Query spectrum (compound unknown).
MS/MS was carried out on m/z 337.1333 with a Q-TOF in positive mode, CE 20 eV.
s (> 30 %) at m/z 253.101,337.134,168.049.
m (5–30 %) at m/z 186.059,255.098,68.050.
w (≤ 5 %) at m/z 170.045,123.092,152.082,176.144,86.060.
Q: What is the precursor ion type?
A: [M+H]+
Q: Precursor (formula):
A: C15H21N4O3S+
Q: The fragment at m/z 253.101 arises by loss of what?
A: C3H4N2O
Q: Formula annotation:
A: C15H20N4O3S
Q: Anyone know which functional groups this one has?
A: amide, alcohol, pyrrolidine, thiazole
Q: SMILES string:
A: Cc1noc(C2CC(O)CN2C(=O)c2csc(CC(C)C)n2)n1
